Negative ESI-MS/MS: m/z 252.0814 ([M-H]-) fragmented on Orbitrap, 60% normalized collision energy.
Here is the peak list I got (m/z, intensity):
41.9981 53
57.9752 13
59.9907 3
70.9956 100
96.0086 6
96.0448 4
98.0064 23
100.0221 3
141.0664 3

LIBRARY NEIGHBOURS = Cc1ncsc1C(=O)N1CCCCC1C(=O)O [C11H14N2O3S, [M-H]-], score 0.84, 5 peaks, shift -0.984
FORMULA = C11H15N3O2S
FRAGMENTS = 141.0664 C6H9N2O2-, 100.0221 C4H6NS-, 98.0064 C4H4NS-, 96.0086 C4H2NO2-, 41.9981 CNO-
GROUPS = amide; lactam; thiazole
SMILES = Cc1ncsc1CNC(=O)C1CCNC(=O)C1
